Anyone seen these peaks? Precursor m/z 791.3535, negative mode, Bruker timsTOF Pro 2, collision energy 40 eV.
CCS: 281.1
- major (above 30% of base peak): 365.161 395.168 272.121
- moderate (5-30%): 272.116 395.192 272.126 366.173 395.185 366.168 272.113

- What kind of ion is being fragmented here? [2M-H]-
- Composition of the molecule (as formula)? C21H24N4O4
- Annotated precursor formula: C42H47N8O8-
